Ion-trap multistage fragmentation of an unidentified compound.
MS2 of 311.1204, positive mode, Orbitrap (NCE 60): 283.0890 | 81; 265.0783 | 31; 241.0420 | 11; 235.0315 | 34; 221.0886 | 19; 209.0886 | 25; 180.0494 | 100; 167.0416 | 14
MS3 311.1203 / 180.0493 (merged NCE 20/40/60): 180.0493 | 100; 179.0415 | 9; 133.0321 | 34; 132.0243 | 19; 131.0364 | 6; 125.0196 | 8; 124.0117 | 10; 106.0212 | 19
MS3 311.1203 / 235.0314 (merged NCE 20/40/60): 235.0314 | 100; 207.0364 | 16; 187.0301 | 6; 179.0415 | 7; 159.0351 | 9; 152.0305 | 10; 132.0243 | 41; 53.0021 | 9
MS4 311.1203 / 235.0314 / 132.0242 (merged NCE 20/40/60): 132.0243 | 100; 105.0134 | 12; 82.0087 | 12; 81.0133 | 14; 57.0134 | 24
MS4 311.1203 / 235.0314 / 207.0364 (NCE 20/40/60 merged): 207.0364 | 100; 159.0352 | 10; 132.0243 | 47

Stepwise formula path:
C15H17F2N2O3+, minus C4H12O gives C11H5F2N2O2+, minus CO gives C10H5F2N2O+
1. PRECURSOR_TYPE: [M+H]+
2. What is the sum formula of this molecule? C15H16F2N2O3
3. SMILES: CCCNc1c(F)cc2c(=O)c(C(=O)O)cn(CC)c2c1F
